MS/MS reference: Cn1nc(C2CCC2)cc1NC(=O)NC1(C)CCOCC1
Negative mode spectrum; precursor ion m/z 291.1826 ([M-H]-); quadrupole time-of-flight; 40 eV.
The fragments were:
mz,intensity,formula
150.103,84,C8H12N3-
135.080,9,
122.072,100,C6H8N3-
120.056,4,C6H6N3-
107.049,21,C7H7O-
Collision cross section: 182.3
